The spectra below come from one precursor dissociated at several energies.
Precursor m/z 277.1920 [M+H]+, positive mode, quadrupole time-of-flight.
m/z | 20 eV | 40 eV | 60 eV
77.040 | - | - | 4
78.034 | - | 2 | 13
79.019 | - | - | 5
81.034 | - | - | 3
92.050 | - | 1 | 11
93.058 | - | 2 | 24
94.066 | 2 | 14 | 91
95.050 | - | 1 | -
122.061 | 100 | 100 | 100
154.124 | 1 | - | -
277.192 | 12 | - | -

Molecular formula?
C16H24N2O2
Can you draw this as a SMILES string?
C1CCC2C(NCc3ccc(OC)nc3)C(C)(C)C2O1
